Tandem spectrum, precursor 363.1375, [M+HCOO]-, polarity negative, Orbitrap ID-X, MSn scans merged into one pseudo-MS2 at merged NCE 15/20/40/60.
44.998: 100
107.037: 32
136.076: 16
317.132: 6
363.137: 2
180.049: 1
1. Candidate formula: C17H22N2O2S
2. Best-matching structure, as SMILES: CCOc1ccc(NC(=O)NCC(C)(C)c2ccsc2)cc1
